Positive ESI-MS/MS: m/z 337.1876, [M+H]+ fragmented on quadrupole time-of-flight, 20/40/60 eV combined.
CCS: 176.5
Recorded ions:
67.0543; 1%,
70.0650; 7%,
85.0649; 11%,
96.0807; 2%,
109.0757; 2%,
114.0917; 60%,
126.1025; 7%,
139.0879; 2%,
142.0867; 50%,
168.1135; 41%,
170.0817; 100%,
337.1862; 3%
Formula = C16H24N4O4
Smiles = Cc1nc(C2CCCN(C(=O)CN3CCCCC(O)C3=O)C2)no1
